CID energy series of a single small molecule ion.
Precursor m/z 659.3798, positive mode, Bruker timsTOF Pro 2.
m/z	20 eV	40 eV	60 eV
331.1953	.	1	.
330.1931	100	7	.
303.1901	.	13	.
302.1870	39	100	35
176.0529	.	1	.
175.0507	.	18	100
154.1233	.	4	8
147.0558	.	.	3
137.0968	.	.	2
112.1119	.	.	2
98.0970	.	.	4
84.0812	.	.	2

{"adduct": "[2M+H]+", "fragments": "330.1931 C17H24N5O2+", "formula": "C17H23N5O2", "smiles": "CCC1(C)CCCN(C(=O)c2ccc(OC)c(-n3cnnn3)c2)C1"}
